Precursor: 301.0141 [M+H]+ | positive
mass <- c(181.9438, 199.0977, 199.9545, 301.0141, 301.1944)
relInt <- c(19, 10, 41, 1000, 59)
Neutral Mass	300.0068
Candidate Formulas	C12H10Cl2N2O3 (-0.1 ppm), C11HF5N4O (-0.8 ppm), C11H9F5S2 (+0.8 ppm); 38 CHNOPSFCl formulas within 5 ppm
Formula	C12H10Cl2N2O3
Precursor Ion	C12H11Cl2N2O3+
Groups	benzene ring; pyrimidine; aryl chloride
Smiles	Cn1c(Oc2cccc(Cl)c2Cl)cc(=O)n(C)c1=O
Instrument	Orbitrap ID-X
Collision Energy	20% (normalized)
